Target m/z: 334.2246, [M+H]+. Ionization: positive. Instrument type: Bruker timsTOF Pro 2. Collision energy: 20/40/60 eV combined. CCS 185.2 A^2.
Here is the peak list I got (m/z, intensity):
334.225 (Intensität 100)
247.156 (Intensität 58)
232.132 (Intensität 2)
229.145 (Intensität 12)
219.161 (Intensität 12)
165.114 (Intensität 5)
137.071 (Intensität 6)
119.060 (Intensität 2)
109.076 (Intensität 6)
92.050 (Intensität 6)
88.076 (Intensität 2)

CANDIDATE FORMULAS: C14H28FN5O3 (-0.9 ppm), C17H27N5O2 (+2.5 ppm), C17H35NOS2 (+4.0 ppm), C12H27F4N5O (+6.5 ppm); 13 CHNOPSFCl formulas within 10 ppm
FORMULA: C17H27N5O2
GROUPS: amide; morpholine; pyrrolidine
SMILES: CCc1nnc(N2CC(C)C(C(=O)N3CCOCC3)C2)nc1CC
